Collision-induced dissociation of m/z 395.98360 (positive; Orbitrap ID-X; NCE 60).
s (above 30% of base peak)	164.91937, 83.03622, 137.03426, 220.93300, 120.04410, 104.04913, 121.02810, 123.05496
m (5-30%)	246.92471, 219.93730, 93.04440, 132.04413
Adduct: [M+H]+
Formula: C14H10IN3O3
Smiles: N#Cc1ccccc1OCC(=O)NN=Cc1ccc(I)o1
